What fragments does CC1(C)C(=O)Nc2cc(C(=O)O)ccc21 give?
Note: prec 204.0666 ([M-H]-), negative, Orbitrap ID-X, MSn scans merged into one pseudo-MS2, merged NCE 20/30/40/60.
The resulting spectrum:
- Abundant (over 30%): 145.053 [C9H7NO-], 160.076 [C10H10NO-]
- Less abundant (5 to 30%): 144.045 [C9H6NO-], 204.066 [C11H10NO3-]
- Low abundance (up to 5%): 41.998 [CNO-]
